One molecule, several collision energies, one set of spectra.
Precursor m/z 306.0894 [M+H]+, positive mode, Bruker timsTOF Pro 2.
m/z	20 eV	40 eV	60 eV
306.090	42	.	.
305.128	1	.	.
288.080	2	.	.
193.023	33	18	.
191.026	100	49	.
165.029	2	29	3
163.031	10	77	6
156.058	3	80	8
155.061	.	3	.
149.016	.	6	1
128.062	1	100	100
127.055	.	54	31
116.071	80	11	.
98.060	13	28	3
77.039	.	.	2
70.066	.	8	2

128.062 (C10H8+) becomes the base peak at high energy, while 191.026 (C11H8ClO+) holds that role at low energy.
Annotate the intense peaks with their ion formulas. 191.026 C11H8ClO+, 163.031 C10H8Cl+, 128.062 C10H8+, 127.055 C10H7+, 116.071 C5H10NO2+, 98.060 C5H8NO+
Chemical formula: C16H16ClNO3
Which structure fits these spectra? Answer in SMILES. O=C(O)C1CCN(C(=O)C2C3Cc4cc(Cl)ccc4C32)C1
